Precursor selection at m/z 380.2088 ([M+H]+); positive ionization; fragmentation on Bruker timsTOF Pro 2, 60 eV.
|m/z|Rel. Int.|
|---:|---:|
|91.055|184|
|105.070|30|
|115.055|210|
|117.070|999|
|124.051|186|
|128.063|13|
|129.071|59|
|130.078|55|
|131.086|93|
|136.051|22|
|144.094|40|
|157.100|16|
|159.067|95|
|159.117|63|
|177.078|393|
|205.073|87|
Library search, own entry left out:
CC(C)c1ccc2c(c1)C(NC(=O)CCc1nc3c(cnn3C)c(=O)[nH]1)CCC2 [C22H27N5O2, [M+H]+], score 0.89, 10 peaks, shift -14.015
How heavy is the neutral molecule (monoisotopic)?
379.2008
Molecular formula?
C21H25N5O2
What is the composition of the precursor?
C21H26N5O2+
MS2 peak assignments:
177.078 C8H9N4O+; 159.067 C8H7N4+; 117.070 C9H9+; 115.055 C9H7+; 91.055 C7H7+
Structural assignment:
Cn1ncc2c(=O)[nH]c(CCC(=O)NC3CCC(C)(C)c4ccccc43)nc21
